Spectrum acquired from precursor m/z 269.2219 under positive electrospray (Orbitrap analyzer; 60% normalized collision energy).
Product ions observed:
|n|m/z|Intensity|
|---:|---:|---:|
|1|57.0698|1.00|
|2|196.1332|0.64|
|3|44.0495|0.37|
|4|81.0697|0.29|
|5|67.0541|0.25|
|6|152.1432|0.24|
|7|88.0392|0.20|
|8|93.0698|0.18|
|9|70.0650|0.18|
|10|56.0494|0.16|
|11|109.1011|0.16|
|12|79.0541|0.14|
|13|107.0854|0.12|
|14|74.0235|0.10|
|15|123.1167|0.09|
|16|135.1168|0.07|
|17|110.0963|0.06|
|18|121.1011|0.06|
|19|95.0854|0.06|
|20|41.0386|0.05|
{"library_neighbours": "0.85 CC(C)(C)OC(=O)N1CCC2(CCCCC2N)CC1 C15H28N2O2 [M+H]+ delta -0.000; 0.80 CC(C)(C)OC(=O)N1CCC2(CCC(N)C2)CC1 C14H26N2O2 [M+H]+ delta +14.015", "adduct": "[M+H]+", "formula": "C15H28N2O2", "fragments": "196.1332 C11H18NO2+, 152.1432 C10H18N+, 93.0698 C7H9+, 88.0392 C3H6NO2+, 81.0697 C6H9+, 67.0541 C5H7+, 57.0698 C4H9+, 44.0495 C2H6N+", "smiles": "CC(C)(C)OC(=O)N1CCC2(CCC(N)CC2)CC1"}
